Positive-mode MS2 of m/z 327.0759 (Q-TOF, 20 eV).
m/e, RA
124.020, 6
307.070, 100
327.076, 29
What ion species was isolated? [M+H]+. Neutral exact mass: 326.0678. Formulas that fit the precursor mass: C15H10F4N2O2 (+2.4 ppm), C13H7FN8O2 (+3.1 ppm), C17H11FN2O4 (-5.1 ppm); 93 CHNOPSFCl formulas within 10 ppm. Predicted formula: C15H10F4N2O2. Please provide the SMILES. O=C(c1cncc(F)c1)N1CCOc2ccc(C(F)(F)F)cc21.
